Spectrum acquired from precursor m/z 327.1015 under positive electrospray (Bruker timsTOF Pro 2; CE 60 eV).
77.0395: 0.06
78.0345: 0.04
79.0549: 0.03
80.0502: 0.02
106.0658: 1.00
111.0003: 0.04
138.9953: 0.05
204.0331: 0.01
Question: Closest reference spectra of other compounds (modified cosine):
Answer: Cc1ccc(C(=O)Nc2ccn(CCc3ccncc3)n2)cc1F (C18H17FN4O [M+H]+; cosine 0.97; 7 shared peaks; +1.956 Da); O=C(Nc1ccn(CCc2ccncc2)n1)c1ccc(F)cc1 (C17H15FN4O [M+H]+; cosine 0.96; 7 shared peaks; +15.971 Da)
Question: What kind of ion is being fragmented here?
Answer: [M+H]+
Question: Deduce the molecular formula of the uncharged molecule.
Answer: C17H15ClN4O
Question: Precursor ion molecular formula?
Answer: C17H16ClN4O+
Question: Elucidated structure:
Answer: O=C(Nc1ccn(CCc2ccncc2)n1)c1ccccc1Cl
